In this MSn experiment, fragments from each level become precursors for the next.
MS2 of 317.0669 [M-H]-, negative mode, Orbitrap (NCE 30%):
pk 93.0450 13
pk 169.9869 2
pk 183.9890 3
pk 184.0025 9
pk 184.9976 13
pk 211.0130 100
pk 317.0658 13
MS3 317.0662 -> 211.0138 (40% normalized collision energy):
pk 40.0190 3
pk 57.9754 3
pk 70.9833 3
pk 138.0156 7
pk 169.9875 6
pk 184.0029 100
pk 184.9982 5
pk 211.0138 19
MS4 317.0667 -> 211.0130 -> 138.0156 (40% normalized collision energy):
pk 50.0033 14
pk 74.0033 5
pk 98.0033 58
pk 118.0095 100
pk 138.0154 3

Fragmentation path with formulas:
C15H11F2N4S- -(C6H6N2)-> C9H5F2N2S-
- Composition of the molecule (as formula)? C15H12F2N4S
- Please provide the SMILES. Fc1cc(F)c2nc(NC3CN(c4ccccn4)C3)sc2c1
